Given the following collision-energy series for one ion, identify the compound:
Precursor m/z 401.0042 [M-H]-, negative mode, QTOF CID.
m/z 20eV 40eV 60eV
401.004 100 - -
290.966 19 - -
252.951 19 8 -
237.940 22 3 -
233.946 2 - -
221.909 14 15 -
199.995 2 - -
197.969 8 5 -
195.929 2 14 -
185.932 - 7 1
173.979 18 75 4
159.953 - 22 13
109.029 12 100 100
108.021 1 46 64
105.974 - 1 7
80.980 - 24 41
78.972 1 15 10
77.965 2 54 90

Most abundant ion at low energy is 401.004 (C15H14ClN2O5S2-); at high energy it is 109.029 (C6H5O2-).
Key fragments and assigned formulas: 290.966 C9H8ClN2O3S2-, 252.951 C6H6ClN2O3S2-, 237.940 C6H5ClNO3S2-, 221.909 C5HClNO3S2-, 195.929 C4H3ClNO2S2-, 173.979 C6H5ClNOS-, 159.953 C4H2NO2S2-, 109.029 C6H5O2-
Based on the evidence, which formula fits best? C15H15ClN2O5S2
Connectivity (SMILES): c1cccc2c1OC(CN(C)C(=O)c1cc(Cl)sc1S(N)(=O)=O)CO2
